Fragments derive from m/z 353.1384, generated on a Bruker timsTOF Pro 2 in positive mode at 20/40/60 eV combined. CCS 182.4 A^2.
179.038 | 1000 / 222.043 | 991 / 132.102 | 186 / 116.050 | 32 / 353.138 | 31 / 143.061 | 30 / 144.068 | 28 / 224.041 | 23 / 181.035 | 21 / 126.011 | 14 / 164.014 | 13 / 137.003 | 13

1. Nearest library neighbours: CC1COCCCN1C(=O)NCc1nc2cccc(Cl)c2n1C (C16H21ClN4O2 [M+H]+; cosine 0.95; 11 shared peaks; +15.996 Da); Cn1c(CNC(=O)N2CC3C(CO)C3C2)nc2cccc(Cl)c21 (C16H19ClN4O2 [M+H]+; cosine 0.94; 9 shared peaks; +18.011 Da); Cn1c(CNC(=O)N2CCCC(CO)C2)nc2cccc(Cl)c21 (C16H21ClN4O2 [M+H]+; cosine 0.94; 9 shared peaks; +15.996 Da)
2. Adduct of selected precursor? [M+H]+
3. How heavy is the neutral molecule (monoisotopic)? 352.1302
4. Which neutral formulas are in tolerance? C16H21ClN4O3 (+2.6 ppm), C14H17F5N4O (-3.2 ppm), C9H23F3N6OS2 (-4.4 ppm), C11H21ClF4N4O2 (+6.3 ppm), C17H21F5S (+7.7 ppm); 84 CHNOPSFCl formulas within 10 ppm
5. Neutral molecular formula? C16H21ClN4O3
6. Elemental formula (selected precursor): C16H22ClN4O3+
7. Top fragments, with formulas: 222.043 C10H9ClN3O+; 179.038 C9H8ClN2+; 143.061 C9H7N2+; 132.102 C6H14NO2+; 116.050 C8H6N+
8. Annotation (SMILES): COCC1CN(C(=O)NCc2nc3cccc(Cl)c3n2C)CCO1
